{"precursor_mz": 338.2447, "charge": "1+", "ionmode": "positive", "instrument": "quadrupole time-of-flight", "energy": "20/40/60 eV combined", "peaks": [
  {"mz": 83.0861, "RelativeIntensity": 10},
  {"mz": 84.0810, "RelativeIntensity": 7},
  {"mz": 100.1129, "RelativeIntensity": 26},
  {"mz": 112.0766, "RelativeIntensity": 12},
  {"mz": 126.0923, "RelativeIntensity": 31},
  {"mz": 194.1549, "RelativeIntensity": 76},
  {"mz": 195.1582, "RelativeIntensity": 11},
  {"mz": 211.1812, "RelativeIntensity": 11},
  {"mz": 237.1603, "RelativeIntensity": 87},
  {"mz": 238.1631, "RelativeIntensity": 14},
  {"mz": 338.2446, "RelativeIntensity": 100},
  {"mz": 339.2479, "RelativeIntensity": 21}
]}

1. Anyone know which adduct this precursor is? [M+H]+
2. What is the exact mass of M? 337.2365
3. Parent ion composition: C18H32N3O3+
4. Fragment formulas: 237.1603 C13H21N2O2+, 194.1549 C12H20NO+, 126.0923 C7H12NO+, 112.0766 C6H10NO+, 100.1129 C6H14N+
5. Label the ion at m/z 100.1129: C6H14N+
6. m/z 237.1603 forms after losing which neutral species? C5H11NO
7. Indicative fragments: 84.0810 = tetrahydropyridinium (piperidine type)
8. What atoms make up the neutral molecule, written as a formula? C18H31N3O3
9. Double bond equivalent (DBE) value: 5
10. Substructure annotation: amide, urea, piperidine
11. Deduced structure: CC1CCN(C(=O)C2CCN(C(=O)NCC3CCCO3)CC2)CC1
